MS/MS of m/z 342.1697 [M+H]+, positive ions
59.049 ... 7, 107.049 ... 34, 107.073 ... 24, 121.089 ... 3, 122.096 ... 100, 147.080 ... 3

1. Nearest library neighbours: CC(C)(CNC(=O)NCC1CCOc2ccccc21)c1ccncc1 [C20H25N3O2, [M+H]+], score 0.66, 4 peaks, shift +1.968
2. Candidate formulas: C18H25F2NOS (-0.2 ppm), C20H23NO4 (-0.8 ppm), C11H25FN5O4P (-1.2 ppm), C15H23F4NO3 (+3.0 ppm), C15H32ClNOS2 (+3.0 ppm); 22 CHNOPSFCl formulas within 5 ppm
3. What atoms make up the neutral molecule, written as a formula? C20H23NO4
4. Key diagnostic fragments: 107.049 = hydroxybenzyl
5. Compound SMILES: Cc1cc(C)cc(NC(=O)Cc2ccc(OC(C)(C)C(=O)O)cc2)c1
6. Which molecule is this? Efaproxiral
7. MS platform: Orbitrap ID-X
8. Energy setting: 60% (normalized)
